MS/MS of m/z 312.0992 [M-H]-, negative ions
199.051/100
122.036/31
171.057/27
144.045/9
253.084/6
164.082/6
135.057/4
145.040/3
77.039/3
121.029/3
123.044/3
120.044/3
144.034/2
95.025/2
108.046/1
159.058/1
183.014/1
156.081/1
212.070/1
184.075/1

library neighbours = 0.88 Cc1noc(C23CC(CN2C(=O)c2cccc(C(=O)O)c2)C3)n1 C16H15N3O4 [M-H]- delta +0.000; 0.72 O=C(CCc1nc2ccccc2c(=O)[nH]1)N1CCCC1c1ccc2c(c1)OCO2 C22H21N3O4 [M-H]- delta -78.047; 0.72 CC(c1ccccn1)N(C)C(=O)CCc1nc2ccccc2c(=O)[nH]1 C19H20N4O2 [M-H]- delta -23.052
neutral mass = 313.1063
formula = C16H15N3O4
smiles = Cc1noc(C23CC(CN2C(=O)c2ccc(C(=O)O)cc2)C3)n1
name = 4-[1-(3-methyl-1,2,4-oxadiazol-5-yl)-2-azabicyclo[2.1.1]hexane-2-carbonyl]benzoic acid
instrument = Bruker timsTOF Pro 2
collision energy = 40 eV
ccs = 183.5
